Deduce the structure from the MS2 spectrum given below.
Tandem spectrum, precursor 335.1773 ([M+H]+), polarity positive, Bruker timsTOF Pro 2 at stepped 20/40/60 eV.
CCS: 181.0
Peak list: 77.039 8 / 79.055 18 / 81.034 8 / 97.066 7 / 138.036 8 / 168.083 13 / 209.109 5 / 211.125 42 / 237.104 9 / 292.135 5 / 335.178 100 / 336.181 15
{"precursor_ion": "C18H24FN2O3+", "formula": "C18H23FN2O3", "rdbe": "8", "smiles": "COc1cc(F)ccc1N1CCN(C(=O)C2CC3CCC2O3)CC1", "name": "rac-1-(4-fluoro-2-methoxyphenyl)-4-[(1R,2S,4S)-7-oxabicyclo[2.2.1]heptane-2-carbonyl]piperazine"}
